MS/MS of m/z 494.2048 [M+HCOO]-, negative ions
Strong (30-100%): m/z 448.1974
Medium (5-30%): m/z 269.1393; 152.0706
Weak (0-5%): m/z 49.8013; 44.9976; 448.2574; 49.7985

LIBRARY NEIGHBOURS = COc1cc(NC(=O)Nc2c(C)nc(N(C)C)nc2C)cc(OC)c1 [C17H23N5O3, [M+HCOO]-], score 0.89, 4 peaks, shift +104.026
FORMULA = C24H27N5O4
NEUTRAL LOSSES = CH2O2 (formic acid from the adduct) to 448.1974
SMILES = COc1ccc(-c2ccc(N3CCN(C(=O)Nc4cc(OC)cc(OC)c4)CC3)nn2)cc1
INSTRUMENT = Orbitrap ID-X
COLLISION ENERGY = NCE 15
